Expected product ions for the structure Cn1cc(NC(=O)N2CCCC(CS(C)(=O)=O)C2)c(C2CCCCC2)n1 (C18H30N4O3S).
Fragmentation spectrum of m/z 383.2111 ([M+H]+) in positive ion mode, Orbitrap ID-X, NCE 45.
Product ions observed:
Large: m/z 206.1286
Medium: m/z 178.0894	124.0502	83.0852	55.0540
Small: m/z 133.0757	91.0539
